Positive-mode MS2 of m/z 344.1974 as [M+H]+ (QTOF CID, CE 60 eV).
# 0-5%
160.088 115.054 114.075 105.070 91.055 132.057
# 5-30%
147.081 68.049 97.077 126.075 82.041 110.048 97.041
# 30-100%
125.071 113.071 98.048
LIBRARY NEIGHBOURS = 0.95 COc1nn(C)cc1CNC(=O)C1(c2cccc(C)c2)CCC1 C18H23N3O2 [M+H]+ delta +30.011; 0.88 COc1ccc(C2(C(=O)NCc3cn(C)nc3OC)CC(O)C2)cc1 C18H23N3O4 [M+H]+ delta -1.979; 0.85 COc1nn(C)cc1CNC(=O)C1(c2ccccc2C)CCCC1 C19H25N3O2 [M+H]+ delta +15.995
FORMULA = C19H25N3O3
GROUPS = amide; methoxy; benzene ring; pyrazole
SMILES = COc1cc(C2(C(=O)NCc3cn(C)nc3OC)CCC2)ccc1C
